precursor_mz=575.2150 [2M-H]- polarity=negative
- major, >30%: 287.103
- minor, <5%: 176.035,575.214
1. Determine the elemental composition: C15H16N2O4
2. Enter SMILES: N#CC1(C(=O)NCc2cccc(C(=O)O)c2)CCOCC1
3. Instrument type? Bruker timsTOF Pro 2
4. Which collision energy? 20 eV
5. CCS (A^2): 234.7
